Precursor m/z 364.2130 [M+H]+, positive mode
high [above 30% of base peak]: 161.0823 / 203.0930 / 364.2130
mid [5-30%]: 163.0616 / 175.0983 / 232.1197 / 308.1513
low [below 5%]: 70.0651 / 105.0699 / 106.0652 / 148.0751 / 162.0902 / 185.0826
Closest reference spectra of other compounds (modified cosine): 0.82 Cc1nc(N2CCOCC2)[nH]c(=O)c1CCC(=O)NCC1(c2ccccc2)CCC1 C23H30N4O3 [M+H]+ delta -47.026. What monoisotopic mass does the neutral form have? 363.2059. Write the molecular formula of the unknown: C21H25N5O. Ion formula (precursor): C21H26N5O+. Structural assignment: Cc1nc2ncnn2c(C)c1CCC(=O)N1CC(C)(C)C1c1ccccc1. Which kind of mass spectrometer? Orbitrap ID-X. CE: stepped or merged NCE 20/45/60.
